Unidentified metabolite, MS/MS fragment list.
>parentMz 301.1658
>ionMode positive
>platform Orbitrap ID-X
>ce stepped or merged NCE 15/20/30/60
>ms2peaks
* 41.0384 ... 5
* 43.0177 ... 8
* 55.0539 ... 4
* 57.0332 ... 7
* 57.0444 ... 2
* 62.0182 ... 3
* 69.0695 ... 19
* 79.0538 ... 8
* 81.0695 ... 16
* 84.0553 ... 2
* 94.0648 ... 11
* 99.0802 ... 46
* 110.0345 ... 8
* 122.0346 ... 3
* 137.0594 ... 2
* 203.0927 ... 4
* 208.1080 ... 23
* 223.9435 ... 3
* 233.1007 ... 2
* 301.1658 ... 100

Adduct [M+H]+ -> M = 301.1658 - 1.0073 = 300.1585 Da
Mass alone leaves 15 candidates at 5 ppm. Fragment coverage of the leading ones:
C16H20N4O2 -0.3 ppm, 95%
C13H21FN4O3 -4.1 ppm, 93%
C9H17FN10O +4.8 ppm, 81%
Scoring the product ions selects C16H20N4O2 (mass error -0.3 ppm, RDBE 9).
MS2 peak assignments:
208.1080 C10H14N3O2+, loss of C6H7N
110.0345 C4H4N3O+, loss of C12H17NO
99.0802 C6H11O+, loss of C10H10N4O
94.0648 C6H8N+, loss of C10H13N3O2
81.0695 C6H9+, loss of C10H12N4O2
69.0695 C5H9+, loss of C11H12N4O2
43.0177 C2H3O+, loss of C14H18N4O
Candidate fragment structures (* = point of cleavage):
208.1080 *C(=O)Nc1cnn(CC2CCOCC2)c1
110.0345 *C(=O)Nc1cnn(*)c1
99.0802 *CC1CCOCC1
94.0648 *Nc1ccccc1
The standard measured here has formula C16H20N4O2 and structure O=C(Nc1ccccc1)Nc1cnn(CC2CCOCC2)c1.
